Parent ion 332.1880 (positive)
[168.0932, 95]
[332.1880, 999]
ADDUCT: [M+H]+
NEUTRAL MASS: 331.1808
CANDIDATE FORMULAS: C17H22FN5O (-0.3 ppm), C16H29NO4S (-3.0 ppm), C20H21N5 (+3.1 ppm); 12 CHNOPSFCl formulas within 5 ppm
FORMULA: C17H22FN5O
RDBE: 9
SMILES: Cc1nc(C)c(F)c(N2CCN(Cc3ccn(C)c(=O)c3)CC2)n1
NAME: 4-{[4-(5-fluoro-2,6-dimethylpyrimidin-4-yl)piperazin-1-yl]methyl}-1-methyl-1,2-dihydropyridin-2-one
INSTRUMENT: Orbitrap ID-X
COLLISION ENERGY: 20% (normalized)
